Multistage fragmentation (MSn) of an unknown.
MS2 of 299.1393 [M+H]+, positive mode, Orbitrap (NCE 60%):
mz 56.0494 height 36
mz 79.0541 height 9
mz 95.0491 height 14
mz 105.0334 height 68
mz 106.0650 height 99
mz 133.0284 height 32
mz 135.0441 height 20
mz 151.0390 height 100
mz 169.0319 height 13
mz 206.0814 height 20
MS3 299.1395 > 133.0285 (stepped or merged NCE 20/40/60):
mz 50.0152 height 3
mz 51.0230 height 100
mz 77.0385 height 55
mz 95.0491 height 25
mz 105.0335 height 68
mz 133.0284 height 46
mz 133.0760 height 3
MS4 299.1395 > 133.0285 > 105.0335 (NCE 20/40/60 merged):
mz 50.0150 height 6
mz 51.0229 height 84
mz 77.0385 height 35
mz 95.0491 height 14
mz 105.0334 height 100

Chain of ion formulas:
C17H19N2O3+ -(C9H14N2O)-> C8H5O2+ -(CO)-> C7H5O+
Formula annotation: C17H18N2O3
SMILES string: O=C(O)c1cccc2c1OCCN(CCc1cccnc1)C2
